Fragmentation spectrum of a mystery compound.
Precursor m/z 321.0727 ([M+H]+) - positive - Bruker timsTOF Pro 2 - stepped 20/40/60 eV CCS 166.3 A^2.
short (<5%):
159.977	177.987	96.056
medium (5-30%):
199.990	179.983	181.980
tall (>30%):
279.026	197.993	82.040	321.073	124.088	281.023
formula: C12H12ClF3N4O
groups: pyridine; trifluoromethyl; aryl chloride
smiles: c1(C(F)(F)F)cc(Cl)c(=O)n(Cc2ncnn2C(C)C)c1
